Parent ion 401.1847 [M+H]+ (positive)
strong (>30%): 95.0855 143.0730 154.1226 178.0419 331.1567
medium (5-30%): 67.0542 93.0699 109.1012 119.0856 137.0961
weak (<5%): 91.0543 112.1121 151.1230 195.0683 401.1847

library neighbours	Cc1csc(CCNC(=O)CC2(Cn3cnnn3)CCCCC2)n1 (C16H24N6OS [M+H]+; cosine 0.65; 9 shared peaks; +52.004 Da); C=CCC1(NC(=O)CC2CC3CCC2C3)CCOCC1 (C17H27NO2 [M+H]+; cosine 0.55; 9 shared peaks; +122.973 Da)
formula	C20H25ClN6O
class	Indoles
smiles	O=C(CC1(Cn2cnnn2)CCCCC1)NCCc1c[nH]c2ccc(Cl)cc12
instrument	Orbitrap ID-X
collision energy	NCE 20/30/60 merged
